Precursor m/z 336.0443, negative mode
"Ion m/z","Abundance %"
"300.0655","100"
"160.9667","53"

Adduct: [M+Cl]-
Formula: C13H17Cl2N3O
Smiles: O=C(Nc1cc(Cl)nc(Cl)c1)NC1CCCCCC1
Instrument: Orbitrap ID-X
Collision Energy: NCE 20%
